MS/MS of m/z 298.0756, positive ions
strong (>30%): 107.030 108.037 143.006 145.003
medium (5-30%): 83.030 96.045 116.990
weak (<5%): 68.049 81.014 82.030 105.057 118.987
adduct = [M+H]+
candidate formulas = C13H13ClFN3O2 (+1.0 ppm), C10H17Cl2F4N (+3.0 ppm), C11H18ClFNO3P (-4.6 ppm), C6H15F4N5S2 (-7.3 ppm); 43 CHNOPSFCl formulas within 10 ppm
formula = C13H13ClFN3O2
name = 1-[(3-chloro-4-fluorophenyl)methyl]-3-[(3-methyl-1,2-oxazol-5-yl)methyl]urea
smiles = Cc1cc(CNC(=O)NCc2ccc(F)c(Cl)c2)on1
instrument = Bruker timsTOF Pro 2
collision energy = 60 eV
ccs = 165.6
